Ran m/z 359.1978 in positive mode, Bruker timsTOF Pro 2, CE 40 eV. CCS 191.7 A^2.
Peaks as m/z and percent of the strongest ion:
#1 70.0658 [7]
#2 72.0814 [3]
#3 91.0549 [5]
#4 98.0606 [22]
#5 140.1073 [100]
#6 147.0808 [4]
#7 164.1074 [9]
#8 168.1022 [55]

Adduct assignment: [M+H]+. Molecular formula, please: C20H26N2O4. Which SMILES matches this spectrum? COc1cccc(C2(NC(=O)C3CCC(C(=O)N4CCCC4)O3)CC2)c1.
